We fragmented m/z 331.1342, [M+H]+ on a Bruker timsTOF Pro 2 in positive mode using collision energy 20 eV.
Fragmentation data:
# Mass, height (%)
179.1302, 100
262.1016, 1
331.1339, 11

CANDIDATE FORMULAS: C15H18N6OS (+1.9 ppm), C9H21Cl2FN8 (+5.7 ppm), C10H18F4N6S (+5.9 ppm), C17H16F2N4O (-6.9 ppm), C16H23FO4S (-9.6 ppm); 61 CHNOPSFCl formulas within 10 ppm
FORMULA: C15H18N6OS
GROUPS: tertiary amine; piperidine; thiophene
NAME: 1-{[3-(thiophen-3-yl)-1,2,4-oxadiazol-5-yl]methyl}-3-[(1H-1,2,4-triazol-1-yl)methyl]piperidine
SMILES: c1ncn(CC2CCCN(Cc3nc(-c4ccsc4)no3)C2)n1
